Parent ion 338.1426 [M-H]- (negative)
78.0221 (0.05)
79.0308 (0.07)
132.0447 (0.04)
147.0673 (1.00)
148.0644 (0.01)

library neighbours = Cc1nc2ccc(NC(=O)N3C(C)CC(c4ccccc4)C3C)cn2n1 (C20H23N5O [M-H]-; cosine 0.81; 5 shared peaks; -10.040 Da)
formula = C18H18FN5O
precursor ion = C18H17FN5O-
groups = urea; benzene ring; pyridine; aryl fluoride
smiles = Cc1nc2ccc(NC(=O)NC3CC(c4cccc(F)c4)C3)cn2n1
instrument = Bruker timsTOF Pro 2
collision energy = 40 eV
ccs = 191.1
